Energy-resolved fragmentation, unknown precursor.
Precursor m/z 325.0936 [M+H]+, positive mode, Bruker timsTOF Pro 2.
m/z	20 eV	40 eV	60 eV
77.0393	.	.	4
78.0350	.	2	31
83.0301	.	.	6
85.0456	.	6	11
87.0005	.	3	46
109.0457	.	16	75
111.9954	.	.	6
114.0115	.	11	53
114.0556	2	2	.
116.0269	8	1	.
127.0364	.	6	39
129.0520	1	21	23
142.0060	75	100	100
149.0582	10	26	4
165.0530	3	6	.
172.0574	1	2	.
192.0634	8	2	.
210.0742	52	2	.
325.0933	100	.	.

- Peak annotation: 210.0742 C8H11F3NO2+; 149.0582 C7H8F3+; 129.0520 C4H8F3O+; 127.0364 C4H6F3O+; 109.0457 C4H7F2O+
- Elemental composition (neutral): C13H16ClF3N2O2
- Deduced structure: Cn1cc(Cl)cc1C(=O)N1CCCCC1C(O)C(F)(F)F
